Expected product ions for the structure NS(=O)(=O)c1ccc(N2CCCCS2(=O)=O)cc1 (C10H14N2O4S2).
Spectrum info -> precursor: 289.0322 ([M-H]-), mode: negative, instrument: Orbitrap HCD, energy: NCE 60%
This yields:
| m/z | rel. int. |
|---|---|
| 61.9700 | 42 |
| 63.9619 | 33 |
| 77.9649 | 17 |
| 78.9727 | 54 |
| 79.9806 | 100 |
| 132.0687 | 99 |
| 183.0227 | 29 |
| 225.0697 | 15 |
